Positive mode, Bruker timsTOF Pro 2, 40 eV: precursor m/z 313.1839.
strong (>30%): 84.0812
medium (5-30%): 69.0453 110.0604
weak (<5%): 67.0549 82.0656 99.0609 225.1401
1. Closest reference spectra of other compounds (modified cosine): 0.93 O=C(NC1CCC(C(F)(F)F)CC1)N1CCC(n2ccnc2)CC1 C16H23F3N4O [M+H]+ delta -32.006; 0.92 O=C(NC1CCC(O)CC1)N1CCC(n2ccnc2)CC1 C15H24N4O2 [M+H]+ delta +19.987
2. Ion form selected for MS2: [M+H]+
3. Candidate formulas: C15H22F2N4O (+1.5 ppm), C11H29N4O2PS (+5.6 ppm), C8H19F3N10 (+6.4 ppm); 24 CHNOPSFCl formulas within 10 ppm
4. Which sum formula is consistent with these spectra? C15H22F2N4O
5. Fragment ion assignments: 225.1401 C12H18FN2O+, 110.0604 C6H8NO+, 84.0812 C5H10N+, 69.0453 C3H5N2+, 67.0549 C5H7+
6. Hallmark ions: 84.0812 = tetrahydropyridinium (piperidine type)
7. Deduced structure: O=C(NC1CCC(F)(F)CC1)N1CCC(n2ccnc2)CC1
